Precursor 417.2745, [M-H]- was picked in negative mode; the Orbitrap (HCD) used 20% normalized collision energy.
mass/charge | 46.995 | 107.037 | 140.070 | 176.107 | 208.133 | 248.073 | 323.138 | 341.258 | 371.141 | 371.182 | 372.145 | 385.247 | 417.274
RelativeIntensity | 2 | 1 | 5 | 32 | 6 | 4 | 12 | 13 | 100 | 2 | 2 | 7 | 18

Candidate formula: C24H38N2O4. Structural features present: ester, amide, methoxy, benzene ring. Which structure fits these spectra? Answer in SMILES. COC(=O)C(CC(C)C)NC(=O)C(CC(C)C)NC(=O)c1ccc(C(C)(C)C)cc1.
